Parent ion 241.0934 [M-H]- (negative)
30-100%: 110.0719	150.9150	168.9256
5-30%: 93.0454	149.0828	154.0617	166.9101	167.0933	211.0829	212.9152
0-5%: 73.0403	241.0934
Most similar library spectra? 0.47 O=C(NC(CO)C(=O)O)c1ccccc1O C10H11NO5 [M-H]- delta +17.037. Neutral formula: C9H14N4O4. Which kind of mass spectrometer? Orbitrap ID-X. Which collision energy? NCE 30%.
